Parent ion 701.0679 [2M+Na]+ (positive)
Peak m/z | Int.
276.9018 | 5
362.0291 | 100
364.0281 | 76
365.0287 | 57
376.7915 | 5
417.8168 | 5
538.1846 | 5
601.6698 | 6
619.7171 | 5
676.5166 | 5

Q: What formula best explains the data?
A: C14H15BrFN3O
Q: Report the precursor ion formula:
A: C28H30Br2F2N6NaO2+
Q: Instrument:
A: Bruker timsTOF Pro 2
Q: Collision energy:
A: 40 eV
Q: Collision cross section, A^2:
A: 285.1
